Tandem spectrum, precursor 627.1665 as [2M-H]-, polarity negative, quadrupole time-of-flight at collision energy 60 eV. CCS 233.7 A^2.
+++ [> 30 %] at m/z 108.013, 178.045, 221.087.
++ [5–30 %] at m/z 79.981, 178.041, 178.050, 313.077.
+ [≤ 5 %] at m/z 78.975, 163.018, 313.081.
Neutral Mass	314.0871
Formula	C12H18N4O2S2
Fragments	221.087 C10H13N4S-, 178.045 C8H8N3S-, 108.013 C2H6NO2S-
Smiles	CCc1cc2c(NCCNS(=O)(=O)CC)ncnc2s1
